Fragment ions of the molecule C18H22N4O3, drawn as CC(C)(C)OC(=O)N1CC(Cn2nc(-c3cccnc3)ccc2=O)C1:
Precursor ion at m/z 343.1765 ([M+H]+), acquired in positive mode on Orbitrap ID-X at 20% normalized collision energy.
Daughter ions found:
Big peaks | 287.1143
Mid-size peaks | 226.0979,243.1243
